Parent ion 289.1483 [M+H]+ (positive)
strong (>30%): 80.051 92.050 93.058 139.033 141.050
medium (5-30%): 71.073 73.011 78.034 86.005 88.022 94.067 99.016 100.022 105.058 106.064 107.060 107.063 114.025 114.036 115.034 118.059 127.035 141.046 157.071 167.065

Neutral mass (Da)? 288.1409. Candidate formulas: C9H19F3N4O3 (+0.3 ppm), C15H20N4S (+0.5 ppm), C11H23ClF2N2O2 (-2.0 ppm), C11H22F2O6 (+8.9 ppm), C17H18F2N2 (-9.7 ppm); 20 CHNOPSFCl formulas within 10 ppm. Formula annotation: C15H20N4S. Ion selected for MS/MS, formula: C15H21N4S+. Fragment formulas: 141.050 C6H9N2S+; 139.033 C6H7N2S+; 93.058 C6H7N+; 92.050 C6H6N+; 80.051 C5H6N+. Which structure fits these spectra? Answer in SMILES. Cc1csc(N2CCN(Cc3ccccn3)CC2C)n1. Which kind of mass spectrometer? Bruker timsTOF Pro 2. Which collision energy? 60 eV. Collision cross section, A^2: 168.1.
